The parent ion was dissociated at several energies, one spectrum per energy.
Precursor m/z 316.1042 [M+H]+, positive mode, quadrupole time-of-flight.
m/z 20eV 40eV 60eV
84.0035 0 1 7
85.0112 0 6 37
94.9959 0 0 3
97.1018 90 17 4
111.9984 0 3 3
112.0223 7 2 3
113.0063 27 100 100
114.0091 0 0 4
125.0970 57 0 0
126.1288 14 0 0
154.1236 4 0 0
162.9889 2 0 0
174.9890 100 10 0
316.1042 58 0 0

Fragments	174.9890 C6H7O2S2+; 126.1288 C8H16N+; 125.0970 C8H13O+; 97.1018 C7H13+; 85.0112 C4H5S+
Formula	C14H21NO3S2
Smiles	CC1CCC(C(=O)NCc2ccc(S(C)(=O)=O)s2)CC1
